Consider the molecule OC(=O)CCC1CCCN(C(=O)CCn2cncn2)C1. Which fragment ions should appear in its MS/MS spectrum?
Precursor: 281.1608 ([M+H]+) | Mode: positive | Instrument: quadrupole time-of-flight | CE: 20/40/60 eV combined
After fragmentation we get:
81.070,10 "C6H9+"
95.086,18 "C7H11+"
96.082,20 "C6H10N+"
124.051,29 "C5H6N3O+"
138.092,13 "C8H12NO+"
140.108,25 "C8H14NO+"
212.129,100 "C11H18NO3+"
281.161,46 "C13H21N4O3+"
Collision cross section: 156.8
